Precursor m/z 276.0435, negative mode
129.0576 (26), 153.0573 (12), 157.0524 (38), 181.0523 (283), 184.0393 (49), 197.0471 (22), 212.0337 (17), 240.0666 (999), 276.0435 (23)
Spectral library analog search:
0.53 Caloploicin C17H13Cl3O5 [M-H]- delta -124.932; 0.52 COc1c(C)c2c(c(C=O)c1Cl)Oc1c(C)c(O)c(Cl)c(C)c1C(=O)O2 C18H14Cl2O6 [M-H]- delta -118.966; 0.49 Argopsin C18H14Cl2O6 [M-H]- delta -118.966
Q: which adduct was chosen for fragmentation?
[M+Cl]-
Q: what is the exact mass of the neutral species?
241.0739
Which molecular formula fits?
C14H11NO3
Main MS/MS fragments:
181.0523 C12H7NO-
NPClassifier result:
Alkaloids; Tryptophan alkaloids; Carbazole alkaloids
Substructures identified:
ester, phenol, methoxy, benzene ring, indole
Compound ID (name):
Clausine E
Give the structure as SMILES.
c12ccccc1[nH]c1c(O)cc(C(=O)OC)cc12
Instrument:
Orbitrap ID-X
Energy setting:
NCE 15/20/60 merged
